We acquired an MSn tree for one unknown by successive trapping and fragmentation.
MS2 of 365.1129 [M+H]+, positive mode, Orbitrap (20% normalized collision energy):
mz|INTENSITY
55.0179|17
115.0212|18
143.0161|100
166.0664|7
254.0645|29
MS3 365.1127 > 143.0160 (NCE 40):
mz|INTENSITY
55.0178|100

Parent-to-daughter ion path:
C18H19F2N2O2S+ -(C12H12F2N2)-> C6H7O2S+
Question: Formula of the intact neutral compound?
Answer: C18H18F2N2O2S
Question: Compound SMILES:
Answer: c1(F)cccc(NC(=O)CCSCCC(=O)Nc2cccc(F)c2)c1
